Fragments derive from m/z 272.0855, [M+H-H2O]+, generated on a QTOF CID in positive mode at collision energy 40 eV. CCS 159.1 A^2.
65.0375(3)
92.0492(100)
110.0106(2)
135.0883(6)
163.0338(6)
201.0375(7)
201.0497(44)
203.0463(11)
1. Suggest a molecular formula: C14H15N3O2S
2. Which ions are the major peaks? 92.0492 C6H6N+
3. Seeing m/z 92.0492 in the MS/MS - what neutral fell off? C8H8N2OS
4. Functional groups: amide; pyridine; thiophene
5. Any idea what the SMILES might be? Cc1ccnc(NC(=O)C(C)NC(=O)c2cccs2)c1
